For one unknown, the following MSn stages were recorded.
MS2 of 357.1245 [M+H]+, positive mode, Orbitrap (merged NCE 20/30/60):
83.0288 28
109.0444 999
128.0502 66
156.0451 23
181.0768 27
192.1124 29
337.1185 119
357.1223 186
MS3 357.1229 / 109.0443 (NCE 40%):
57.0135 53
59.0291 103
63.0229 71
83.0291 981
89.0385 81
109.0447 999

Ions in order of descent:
C19H18FN2O4+, minus C12H12N2O4 gives C7H6F+
Question: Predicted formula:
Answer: C19H17FN2O4
Question: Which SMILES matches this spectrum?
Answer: Cn1cc(OCc2ccc(F)cc2)c(=O)cc1C(=O)NCc1ccco1
